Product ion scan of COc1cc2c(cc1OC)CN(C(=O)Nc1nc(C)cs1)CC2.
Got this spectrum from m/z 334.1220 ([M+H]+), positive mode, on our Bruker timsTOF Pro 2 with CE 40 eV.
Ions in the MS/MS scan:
TALL | 141.012 [C5H5N2OS+] 174.055 [C10H8NO2+] 176.070 [C10H10NO2+] 187.063 [C11H9NO2+] 189.079 [C11H11NO2+] 190.050 [C10H8NO3+] 204.066 [C11H10NO3+] 205.074 220.097 [C12H14NO3+]
MEDIUM | 165.092 [C10H13O2+] 175.063 [C10H9NO2+] 194.117 [C11H16NO2+]
